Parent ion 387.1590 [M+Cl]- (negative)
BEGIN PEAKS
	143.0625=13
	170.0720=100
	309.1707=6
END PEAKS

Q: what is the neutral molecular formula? C20H24N4O2
Annotated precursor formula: C20H24ClN4O2-
Tentative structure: CC(=O)N1CCC(CCC(=O)Nc2cnc(-c3ccccc3)nc2)CC1
MS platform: Bruker timsTOF Pro 2
Collision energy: 60 eV
Collision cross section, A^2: 203.0
